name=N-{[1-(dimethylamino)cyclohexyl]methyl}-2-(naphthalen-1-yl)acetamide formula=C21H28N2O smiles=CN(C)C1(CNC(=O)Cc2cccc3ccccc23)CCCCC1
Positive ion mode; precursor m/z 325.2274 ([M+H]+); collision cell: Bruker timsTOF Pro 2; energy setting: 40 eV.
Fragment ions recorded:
67.0544 = 5 C5H7+
93.0699 = 3 C7H9+
95.0858 = 49 C7H11+
112.1125 = 61 C7H14N+
141.0705 = 100 C11H9+
153.0703 = 3 C12H9+
170.0973 = 4 C12H12N+
186.0917 = 6 C12H12NO+
280.1695 = 3 C19H22NO+
Collision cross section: 175.9
